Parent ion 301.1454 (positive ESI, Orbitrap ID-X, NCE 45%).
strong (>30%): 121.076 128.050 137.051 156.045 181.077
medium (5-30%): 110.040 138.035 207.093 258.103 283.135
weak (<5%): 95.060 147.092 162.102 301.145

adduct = [M+H]+
formula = C16H17FN4O
smiles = Cc1nc(C(=O)N2CCN(c3ccccn3)CC2)ccc1F
